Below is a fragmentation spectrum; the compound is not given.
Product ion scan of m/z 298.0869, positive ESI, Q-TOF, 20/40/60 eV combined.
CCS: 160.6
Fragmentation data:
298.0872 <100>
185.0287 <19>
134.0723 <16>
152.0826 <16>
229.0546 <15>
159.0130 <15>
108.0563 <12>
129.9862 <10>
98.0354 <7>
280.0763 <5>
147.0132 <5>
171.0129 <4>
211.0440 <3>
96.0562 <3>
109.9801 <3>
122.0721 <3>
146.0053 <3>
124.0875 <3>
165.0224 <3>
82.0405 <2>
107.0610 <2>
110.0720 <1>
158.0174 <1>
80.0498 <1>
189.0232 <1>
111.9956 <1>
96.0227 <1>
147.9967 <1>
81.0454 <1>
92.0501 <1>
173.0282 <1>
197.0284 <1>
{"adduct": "[M+H]+", "neutral_mass": "297.0793", "precursor_ion": "C12H14ClFN5O+", "formula": "C12H13ClFN5O", "rdbe": "8", "groups": "aniline nitrogen; pyridine; aryl fluoride; aryl chloride", "smiles": "Fc1cc(Cl)cnc1NCC1CCC(c2ncn[nH]2)O1"}
